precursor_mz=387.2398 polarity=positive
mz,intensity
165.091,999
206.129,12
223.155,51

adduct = [M+H]+
formula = C21H30N4O3
precursor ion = C21H31N4O3+
smiles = CCn1ccnc(N2CCC(NC(C)c3ccc(OC)c(OC)c3)CC2)c1=O
name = 3-(4-{[1-(3,4-dimethoxyphenyl)ethyl]amino}piperidin-1-yl)-1-ethyl-1,2-dihydropyrazin-2-one
instrument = Bruker timsTOF Pro 2
collision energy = 20 eV
ccs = 196.7
